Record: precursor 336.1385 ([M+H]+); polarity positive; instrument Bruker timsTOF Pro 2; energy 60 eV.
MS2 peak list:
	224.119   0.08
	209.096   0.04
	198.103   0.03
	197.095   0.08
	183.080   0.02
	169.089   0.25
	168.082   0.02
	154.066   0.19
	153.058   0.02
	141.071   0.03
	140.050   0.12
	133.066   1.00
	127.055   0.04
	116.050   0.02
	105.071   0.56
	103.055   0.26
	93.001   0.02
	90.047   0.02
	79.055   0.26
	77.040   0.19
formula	C16H21N3O3S
groups	amide; sulfone; benzene ring; pyrazole
smiles	CCc1ccc(C(=O)Nc2ccn(CCS(=O)(=O)CC)n2)cc1
